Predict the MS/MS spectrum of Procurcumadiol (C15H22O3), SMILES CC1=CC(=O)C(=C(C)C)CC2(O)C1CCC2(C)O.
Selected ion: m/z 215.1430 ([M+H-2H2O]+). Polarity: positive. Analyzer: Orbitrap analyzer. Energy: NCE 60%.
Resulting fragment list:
91.0539   0.49 (C7H7+), 105.0695   1.00 (C8H9+), 128.0617   0.44 (C10H8+), 129.0695   0.66 (C10H9+), 130.0774   0.52 (C10H10+), 142.0772   0.51 (C11H10+), 143.0855   0.42 (C11H11+), 167.0855   0.52 (C13H11+)
